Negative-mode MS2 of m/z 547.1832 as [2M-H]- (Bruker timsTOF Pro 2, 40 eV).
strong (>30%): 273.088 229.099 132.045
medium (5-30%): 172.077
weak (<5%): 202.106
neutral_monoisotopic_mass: 274.0954. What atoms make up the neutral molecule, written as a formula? C14H14N2O4. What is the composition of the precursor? C28H27N4O8-. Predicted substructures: carboxylic acid, amide, pyridine, pyrrolidine, furan. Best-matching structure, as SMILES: Cc1ccc2oc(C(=O)N3CCCC3C(=O)O)cc2n1.
